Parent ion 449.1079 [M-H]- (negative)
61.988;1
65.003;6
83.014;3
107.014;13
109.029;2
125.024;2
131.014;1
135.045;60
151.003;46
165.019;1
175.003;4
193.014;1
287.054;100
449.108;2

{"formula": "C21H22O11", "neutral_losses": "C6H10O5 (an anhydrohexose) to 287.054", "class": "Flavonoid glycosides", "np_class": "Shikimates and Phenylpropanoids / Flavonoids / Flavanones", "smiles": "O=C1CC(c2ccc(O)c(O)c2)Oc2cc(OC3OC(CO)C(O)C(O)C3O)cc(O)c21", "name": "Eriodictyol-7-O-glucoside", "reported_from": "Viscum coloratum, Viscum articulatum, among others", "instrument": "Orbitrap ID-X", "collision_energy": "stepped or merged NCE 20/30/60"}
